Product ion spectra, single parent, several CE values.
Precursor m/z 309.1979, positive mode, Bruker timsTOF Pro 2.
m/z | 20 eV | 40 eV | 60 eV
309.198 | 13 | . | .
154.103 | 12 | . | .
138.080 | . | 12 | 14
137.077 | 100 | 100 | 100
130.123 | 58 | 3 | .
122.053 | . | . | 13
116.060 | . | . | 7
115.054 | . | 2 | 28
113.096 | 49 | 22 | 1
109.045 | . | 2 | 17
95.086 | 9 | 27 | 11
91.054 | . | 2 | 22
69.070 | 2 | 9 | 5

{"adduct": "[M+H]+", "fragments": "154.103 C9H13FN+; 137.077 C9H10F+; 130.123 C7H16NO+; 122.053 C8H7F+; 115.054 C9H7+; 113.096 C7H13O+; 109.045 C7H6F+; 95.086 C7H11+", "formula": "C17H25FN2O2", "smiles": "Cc1cc(CNC(=O)NC(C)C2CCOCC2)cc(C)c1F"}
